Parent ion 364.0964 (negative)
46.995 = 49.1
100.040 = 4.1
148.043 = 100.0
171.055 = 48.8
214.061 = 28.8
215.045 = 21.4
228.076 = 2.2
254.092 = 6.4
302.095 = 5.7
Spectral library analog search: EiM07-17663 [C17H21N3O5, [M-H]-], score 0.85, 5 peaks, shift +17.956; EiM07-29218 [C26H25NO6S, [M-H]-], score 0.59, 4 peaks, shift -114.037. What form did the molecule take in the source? [M-H]-. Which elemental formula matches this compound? C16H19N3O5S. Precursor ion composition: C16H18N3O5S-. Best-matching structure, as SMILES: CSCCC(NC(=O)C(C)n1c(=O)[nH]c2ccccc2c1=O)C(=O)O. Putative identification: EiM07-17664. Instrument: Orbitrap ID-X. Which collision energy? 30% (normalized).
